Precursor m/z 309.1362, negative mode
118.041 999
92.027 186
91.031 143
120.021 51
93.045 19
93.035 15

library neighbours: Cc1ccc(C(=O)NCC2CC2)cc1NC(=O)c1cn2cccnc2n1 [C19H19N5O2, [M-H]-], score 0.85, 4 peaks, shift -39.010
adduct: [M-H]-
neutral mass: 310.1430
formula: C17H18N4O2
fragments: 118.041 C6H4N3-
smiles: CCCOc1ccc(C(=O)NCc2nnc3ccccn23)cc1
instrument: Bruker timsTOF Pro 2
collision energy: 40 eV
ccs: 183.8
